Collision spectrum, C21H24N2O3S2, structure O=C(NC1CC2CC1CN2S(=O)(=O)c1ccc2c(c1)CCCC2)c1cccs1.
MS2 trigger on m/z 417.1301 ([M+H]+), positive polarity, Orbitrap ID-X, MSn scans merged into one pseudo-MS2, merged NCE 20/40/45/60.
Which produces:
	65.0385[5] = C5H5+
	82.9948[11] = C4H3S+
	91.0541[29] = C7H7+
	107.0491[7] = C7H7O+
	110.9897[100] = C5H3OS+
	115.0541[5] = C9H7+
	116.0619[6] = C9H8+
	128.0163[4] = C5H6NOS+
	128.0620[4]
	129.0698[3] = C10H9+
	131.0854[3] = C10H11+
	149.0959[9]
	159.0915[20]
	195.0473[15] = C10H11O2S+
	224.0739[5] = C11H14NO2S+
	417.1293[59] = C21H25N2O3S2+
